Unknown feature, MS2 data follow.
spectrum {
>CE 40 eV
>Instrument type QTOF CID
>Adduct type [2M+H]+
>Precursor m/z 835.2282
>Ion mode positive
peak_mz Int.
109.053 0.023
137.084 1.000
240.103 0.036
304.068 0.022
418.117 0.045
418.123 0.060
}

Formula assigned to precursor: C36H39N10O10S2+
Molecular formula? C18H19N5O5S
Any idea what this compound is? 4-[(4-ethoxyphenyl)sulfamoyl]-N-[(5-oxo-4,5-dihydro-1H-1,2,4-triazol-3-yl)methyl]benzamide
Top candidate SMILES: CCOc1ccc(NS(=O)(=O)c2ccc(C(=O)NCc3n[nH]c(=O)[nH]3)cc2)cc1
